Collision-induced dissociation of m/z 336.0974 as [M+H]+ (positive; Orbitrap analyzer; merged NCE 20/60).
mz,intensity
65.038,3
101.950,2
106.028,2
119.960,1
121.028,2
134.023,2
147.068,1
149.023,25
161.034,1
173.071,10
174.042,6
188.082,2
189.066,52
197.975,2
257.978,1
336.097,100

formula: C18H13N3O4
groups: benzene ring
smiles: CCc1nc2cc(-c3noc(-c4ccc5c(c4)OCO5)n3)ccc2o1
name: 5-[5-(2H-1,3-BENZODIOXOL-5-YL)-1,2,4-OXADIAZOL-3-YL]-2-ETHYL-1,3-BENZOXAZOLE
